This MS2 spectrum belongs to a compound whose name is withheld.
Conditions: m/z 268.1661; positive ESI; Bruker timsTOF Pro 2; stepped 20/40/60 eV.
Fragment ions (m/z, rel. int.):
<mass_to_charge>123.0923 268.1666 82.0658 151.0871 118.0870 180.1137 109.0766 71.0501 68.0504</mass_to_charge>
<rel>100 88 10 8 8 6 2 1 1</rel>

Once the [M+H]+ adduct is accounted for, M = 268.1661 - 1.0073 = 267.1588 Da.
A 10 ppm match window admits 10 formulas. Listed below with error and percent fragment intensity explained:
C13H21N3O3 +2.0 ppm, 99%
C7H22N7O2P +5.9 ppm, 25%
C11H18FN7 -7.3 ppm, 83%
C13H21F4N -8.2 ppm, 12%
Discriminating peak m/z 118.0870: C13H21N3O3 explains as C5H12NO2+; C11H18FN7 has no candidate.
The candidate C13H21N3O3 wins on explained fragment intensity; error +2.0 ppm, RDBE 5.
Reading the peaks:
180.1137 C9H14N3O+, loss of C4H8O2
151.0871 C8H11N2O+, loss of C5H11NO2
123.0923 C7H11N2+, loss of C6H11NO3
118.0870 C5H12NO2+, loss of C8H10N2O
82.0658 C5H8N+, loss of C8H14N2O3
Confirmed: COCC1(O)CN(C(=O)Cc2c(C)nn(C)c2C)C1 (C13H21N3O3).
